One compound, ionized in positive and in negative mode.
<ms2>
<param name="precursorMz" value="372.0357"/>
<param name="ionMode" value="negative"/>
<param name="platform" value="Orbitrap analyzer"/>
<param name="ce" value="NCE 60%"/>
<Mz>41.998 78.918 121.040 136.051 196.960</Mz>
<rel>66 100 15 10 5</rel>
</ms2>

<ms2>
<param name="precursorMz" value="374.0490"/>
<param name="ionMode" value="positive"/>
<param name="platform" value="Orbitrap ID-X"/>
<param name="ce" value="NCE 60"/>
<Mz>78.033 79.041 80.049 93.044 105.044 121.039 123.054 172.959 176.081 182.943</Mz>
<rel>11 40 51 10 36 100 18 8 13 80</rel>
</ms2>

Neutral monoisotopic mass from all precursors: 373.0430 from 372.0357 as [M-H]-, 373.0417 from 374.0490 as [M+H]+.
formula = C17H16BrN3O2
fragments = from the [M+H]+ precursor, 182.943 C7H4BrO+; 121.039 C6H5N2O+; 105.044 C6H5N2+; 80.049 C5H6N+; 79.041 C5H5N+
smiles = CCC1=NN(C(=O)c2ccncc2)C(O)(c2ccc(Br)cc2)C1
